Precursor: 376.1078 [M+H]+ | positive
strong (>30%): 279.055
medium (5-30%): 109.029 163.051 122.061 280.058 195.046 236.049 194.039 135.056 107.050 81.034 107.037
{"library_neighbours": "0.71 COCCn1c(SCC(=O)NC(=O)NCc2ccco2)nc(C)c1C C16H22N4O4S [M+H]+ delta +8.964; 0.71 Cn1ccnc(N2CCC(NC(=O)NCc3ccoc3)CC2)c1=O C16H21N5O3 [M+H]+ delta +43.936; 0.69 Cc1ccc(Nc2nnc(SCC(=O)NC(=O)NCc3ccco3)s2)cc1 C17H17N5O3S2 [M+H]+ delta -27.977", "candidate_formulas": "C16H17N5O4S (+1.1 ppm), C18H18ClF4NO (-2.1 ppm), C9H11F6N9O (+3.9 ppm), C14H22ClF3NO3P (+7.3 ppm); 124 CHNOPSFCl formulas within 10 ppm", "formula": "C16H17N5O4S", "smiles": "Cc1occc1-c1nnc(SCC(=O)NC(=O)NCc2ccco2)n1C", "instrument": "Bruker timsTOF Pro 2", "collision_energy": "20/40/60 eV combined", "ccs": "191.6"}
